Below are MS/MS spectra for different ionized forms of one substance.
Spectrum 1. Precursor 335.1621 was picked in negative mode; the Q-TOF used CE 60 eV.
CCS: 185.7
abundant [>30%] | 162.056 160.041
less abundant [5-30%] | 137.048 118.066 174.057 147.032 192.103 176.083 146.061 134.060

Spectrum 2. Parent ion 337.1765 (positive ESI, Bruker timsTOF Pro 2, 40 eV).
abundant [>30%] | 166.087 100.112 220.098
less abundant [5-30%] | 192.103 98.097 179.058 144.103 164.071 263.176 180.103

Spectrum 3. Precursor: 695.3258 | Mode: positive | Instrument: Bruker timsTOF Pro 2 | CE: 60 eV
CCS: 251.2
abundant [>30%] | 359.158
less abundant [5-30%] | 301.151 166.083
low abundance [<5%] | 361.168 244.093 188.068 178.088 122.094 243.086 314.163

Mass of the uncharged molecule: 336.1694 from 335.1621 as [M-H]-, 336.1692 from 337.1765 as [M+H]+, 336.1683 from 695.3258 as [2M+Na]+.
1. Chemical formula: C17H24N2O5
2. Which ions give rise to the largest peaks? from the [M+H]+ precursor, 220.098 C12H14NO3+; 192.103 C11H14NO2+; 166.087 C9H12NO2+; 100.112 C6H14N+; 98.097 C6H12N+
3. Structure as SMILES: c1c(OC)cc(OC)cc1N1CCC(N(CCC)CC(=O)O)C1=O
